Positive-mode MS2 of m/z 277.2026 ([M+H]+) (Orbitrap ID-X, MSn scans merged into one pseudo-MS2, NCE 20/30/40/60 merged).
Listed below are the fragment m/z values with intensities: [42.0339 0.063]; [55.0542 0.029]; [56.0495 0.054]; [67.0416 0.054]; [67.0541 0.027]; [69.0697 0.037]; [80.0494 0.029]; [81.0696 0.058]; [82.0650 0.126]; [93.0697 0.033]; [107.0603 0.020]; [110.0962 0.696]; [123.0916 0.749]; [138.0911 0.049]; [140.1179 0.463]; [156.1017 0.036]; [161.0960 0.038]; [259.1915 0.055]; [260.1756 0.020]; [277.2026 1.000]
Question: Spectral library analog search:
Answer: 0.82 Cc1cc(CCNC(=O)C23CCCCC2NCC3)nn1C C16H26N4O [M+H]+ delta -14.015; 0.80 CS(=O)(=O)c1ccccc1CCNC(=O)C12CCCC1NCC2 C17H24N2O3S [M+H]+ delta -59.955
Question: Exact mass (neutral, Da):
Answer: 276.1950
Question: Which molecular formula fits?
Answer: C15H24N4O
Question: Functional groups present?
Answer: amide; secondary amine; pyrrolidine; pyrazole
Question: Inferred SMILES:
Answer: Cc1cc(CCNC(=O)C23CCCC2NCC3)nn1C
Question: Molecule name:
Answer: rac-(3aR,6aS)-N-[2-(1,5-dimethyl-1H-pyrazol-3-yl)ethyl]-octahydrocyclopenta[b]pyrrole-3a-carboxamide
